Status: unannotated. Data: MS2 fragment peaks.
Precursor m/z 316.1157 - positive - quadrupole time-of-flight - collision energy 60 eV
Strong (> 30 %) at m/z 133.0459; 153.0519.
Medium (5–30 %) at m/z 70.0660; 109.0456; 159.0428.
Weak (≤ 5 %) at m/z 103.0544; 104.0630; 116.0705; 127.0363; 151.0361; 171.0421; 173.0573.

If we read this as [M+H]+, the neutral should be 316.1157 - 1.0073 = 315.1084 Da.
47 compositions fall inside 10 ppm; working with C15H16F3NO3 (+0.6 ppm; RDBE 7).
Going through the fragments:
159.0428 C8H6F3+, loss of C7H11NO3
116.0705 C5H10NO2+, loss of C10H7F3O
70.0660 C4H8N+, loss of C11H9F3O3; pyrrolinium (proline/pyrrolidine immonium)
The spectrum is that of (2R)-1-{3-[4-(trifluoromethyl)phenyl]propanoyl}pyrrolidine-2-carboxylic acid, C15H16F3NO3, SMILES FC(F)(F)c1ccc(CCC(=O)N2CCCC2C(=O)O)cc1.
